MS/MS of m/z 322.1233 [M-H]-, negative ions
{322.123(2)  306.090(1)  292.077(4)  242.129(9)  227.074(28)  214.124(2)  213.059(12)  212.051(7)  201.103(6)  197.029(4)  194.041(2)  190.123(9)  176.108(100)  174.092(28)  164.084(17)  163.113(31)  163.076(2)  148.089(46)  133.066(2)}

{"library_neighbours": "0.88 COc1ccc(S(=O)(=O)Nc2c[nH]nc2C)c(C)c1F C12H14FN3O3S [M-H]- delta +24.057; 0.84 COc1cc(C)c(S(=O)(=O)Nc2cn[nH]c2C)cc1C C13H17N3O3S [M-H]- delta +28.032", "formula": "C15H21N3O3S", "precursor_ion": "C15H20N3O3S-", "rdbe": "7", "smiles": "COc1cc(C)c(S(=O)(=O)Nc2c[nH]nc2C)cc1C(C)C", "instrument": "Bruker timsTOF Pro 2", "collision_energy": "40 eV", "ccs": "178.5"}
